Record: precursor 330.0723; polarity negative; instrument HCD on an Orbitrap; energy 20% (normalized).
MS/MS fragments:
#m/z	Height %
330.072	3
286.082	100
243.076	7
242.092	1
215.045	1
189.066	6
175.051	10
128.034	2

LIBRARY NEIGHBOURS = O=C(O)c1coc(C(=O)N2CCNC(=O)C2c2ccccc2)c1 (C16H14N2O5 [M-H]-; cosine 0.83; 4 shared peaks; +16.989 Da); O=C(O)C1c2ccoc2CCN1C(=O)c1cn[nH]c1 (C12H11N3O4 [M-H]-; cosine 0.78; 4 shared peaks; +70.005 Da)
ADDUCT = [M-H]-
FORMULA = C15H13N3O6
GROUPS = carboxylic acid, imide, aniline nitrogen, benzene ring
SMILES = O=C(O)CNc1cccc2c1C(=O)N(C1CCC(=O)NC1=O)C2=O
NAME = Thalidomide-NH-CH2-COOH
